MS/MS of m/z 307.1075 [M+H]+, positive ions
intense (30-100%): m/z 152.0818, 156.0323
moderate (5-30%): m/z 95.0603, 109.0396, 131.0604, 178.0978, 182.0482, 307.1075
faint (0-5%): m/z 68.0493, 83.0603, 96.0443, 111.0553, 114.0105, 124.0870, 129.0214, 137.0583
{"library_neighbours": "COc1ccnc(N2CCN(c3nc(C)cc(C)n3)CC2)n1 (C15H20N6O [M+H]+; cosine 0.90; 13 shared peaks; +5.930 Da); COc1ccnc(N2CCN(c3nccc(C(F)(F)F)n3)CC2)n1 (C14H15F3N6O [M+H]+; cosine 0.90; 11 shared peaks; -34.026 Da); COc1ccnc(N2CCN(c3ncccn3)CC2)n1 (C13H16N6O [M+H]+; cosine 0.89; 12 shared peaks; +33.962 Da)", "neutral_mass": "306.0996", "formula": "C13H15ClN6O", "fragments": "182.0482 C8H9ClN3+, 178.0978 C9H12N3O+, 156.0323 C6H7ClN3+, 152.0818 C7H10N3O+, 109.0396 C5H5N2O+", "smiles": "COc1ccnc(N2CCN(c3ncc(Cl)cn3)CC2)n1", "name": "2-[4-(5-chloropyrimidin-2-yl)piperazin-1-yl]-4-methoxypyrimidine", "instrument": "Orbitrap ID-X", "collision_energy": "NCE 45%"}
